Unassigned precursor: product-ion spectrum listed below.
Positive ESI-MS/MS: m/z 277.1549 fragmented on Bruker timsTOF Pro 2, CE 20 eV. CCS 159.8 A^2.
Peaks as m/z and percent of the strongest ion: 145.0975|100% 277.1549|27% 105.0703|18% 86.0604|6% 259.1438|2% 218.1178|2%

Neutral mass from [M+H]+: 277.1549 - 1.0073 = 276.1476 Da.
Neutral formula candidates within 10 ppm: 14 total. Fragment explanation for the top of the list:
C15H20N2O3 +0.8 ppm, 100%
C9H21N6O2P +4.6 ppm, 100%
C8H17FN8O2 +6.4 ppm, 100%
Result: C15H20N2O3 (+0.8 ppm, RDBE 7). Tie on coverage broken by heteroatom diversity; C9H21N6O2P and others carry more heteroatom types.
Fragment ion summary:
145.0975 C6H13N2O2+, loss of C9H8O
105.0703 C8H9+, loss of C7H12N2O3
86.0604 C4H8NO+, loss of C11H13NO2
ID: CNC(=O)C1CN(C(=O)Cc2cccc(C)c2)CCO1  FORMULA: C15H20N2O3
